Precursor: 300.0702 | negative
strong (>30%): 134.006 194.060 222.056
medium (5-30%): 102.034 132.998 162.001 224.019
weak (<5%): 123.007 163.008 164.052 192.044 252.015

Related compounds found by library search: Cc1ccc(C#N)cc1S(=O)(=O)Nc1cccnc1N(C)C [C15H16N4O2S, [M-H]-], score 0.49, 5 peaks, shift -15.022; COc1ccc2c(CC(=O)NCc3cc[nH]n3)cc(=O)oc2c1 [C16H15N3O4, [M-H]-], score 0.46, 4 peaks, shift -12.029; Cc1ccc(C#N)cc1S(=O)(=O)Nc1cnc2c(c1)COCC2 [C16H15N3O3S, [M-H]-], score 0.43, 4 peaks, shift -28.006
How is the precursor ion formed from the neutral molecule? [M-H]-
Which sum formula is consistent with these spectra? C16H15NO3S
What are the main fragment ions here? 163.008 C8H5NOS-; 162.001 C8H4NOS-; 134.006 C7H4NS-; 102.034 C7H4N-
Resolved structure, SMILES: COc1ccc(S(=O)Cc2ccc(C#N)cc2)cc1OC
Compound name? 4-[(3,4-dimethoxybenzenesulfinyl)methyl]benzonitrile
Instrument: Bruker timsTOF Pro 2
Energy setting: 40 eV
Collision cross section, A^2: 172.9
